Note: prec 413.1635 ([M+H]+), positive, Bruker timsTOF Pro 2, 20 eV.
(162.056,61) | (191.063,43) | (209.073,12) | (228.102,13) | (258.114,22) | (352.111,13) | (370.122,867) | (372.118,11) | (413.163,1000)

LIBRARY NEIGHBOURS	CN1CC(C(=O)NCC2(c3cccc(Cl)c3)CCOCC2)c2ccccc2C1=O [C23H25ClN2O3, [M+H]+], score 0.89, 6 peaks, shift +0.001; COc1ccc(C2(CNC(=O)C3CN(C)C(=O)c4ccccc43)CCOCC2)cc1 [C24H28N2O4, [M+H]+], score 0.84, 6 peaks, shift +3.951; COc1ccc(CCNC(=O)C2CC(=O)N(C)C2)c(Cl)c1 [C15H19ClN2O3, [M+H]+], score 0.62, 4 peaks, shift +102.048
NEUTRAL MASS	412.1554
FORMULA	C23H25ClN2O3
SMILES	C1(CNC(=O)C2CN(C)C(=O)c3ccccc32)(c2ccc(Cl)cc2)CCOCC1
